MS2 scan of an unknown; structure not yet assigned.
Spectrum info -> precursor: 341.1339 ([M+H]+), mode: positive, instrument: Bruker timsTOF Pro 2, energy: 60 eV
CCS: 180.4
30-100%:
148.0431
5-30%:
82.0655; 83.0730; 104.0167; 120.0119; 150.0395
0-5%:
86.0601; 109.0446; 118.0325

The [M+H]+ assignment implies a neutral mass of 341.1339 - 1.0073 = 340.1266 Da.
Taking C16H21FN2O3S from the 69 candidates at 10 ppm (+2.7 ppm error, RDBE 7).
Sub-formulas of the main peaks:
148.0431 C5H10NO2S+, loss of C11H12FNO
120.0119 C3H6NO2S+, loss of C13H16FNO
104.0167 C3H6NOS+, loss of C13H16FNO2
83.0730 C5H9N+, loss of C11H13FNO3S
82.0655 C5H8N+, loss of C11H14FNO3S
Substructure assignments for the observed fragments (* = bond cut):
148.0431 *CN1CCS(=O)(=O)CC1
Final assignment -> 4-{2-[2-(3-fluorophenyl)pyrrolidin-1-yl]-2-oxoethyl}-1lambda6-thiomorpholine-1,1-dione, C16H21FN2O3S, O=C(CN1CCS(=O)(=O)CC1)N1CCCC1c1cccc(F)c1
